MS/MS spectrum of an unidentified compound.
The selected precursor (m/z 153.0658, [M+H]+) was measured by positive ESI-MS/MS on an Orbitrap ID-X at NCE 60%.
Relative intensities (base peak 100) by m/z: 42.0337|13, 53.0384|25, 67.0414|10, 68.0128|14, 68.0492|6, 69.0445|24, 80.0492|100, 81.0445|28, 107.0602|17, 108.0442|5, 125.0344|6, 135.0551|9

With [M+H]+ as the ion type, we get M = 153.0658 - 1.0073 = 152.0585.
Formula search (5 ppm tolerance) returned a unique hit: C7H8N2O2 [-0.4 ppm; RDBE 5].
Assign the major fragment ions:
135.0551 C7H7N2O+, loss of water (H2O)
125.0344 C5H5N2O2+, loss of ethylene (C2H4)
107.0602 C6H7N2+, loss of formic acid (or H2O + CO) (CH2O2)
81.0445 C4H5N2+, loss of C3H4O2
69.0445 C3H5N2+, loss of C4H4O2
Proposed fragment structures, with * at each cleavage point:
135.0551 *C(=O)c1cnn2c1CCC2
107.0602 *c1cnn2c1CCC2
Record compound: 5,6-Dihydro-4H-pyrrolo[1,2-b]pyrazole-3-carboxylic acid [C7H8N2O2] O=C(O)c1cnn2c1CCC2
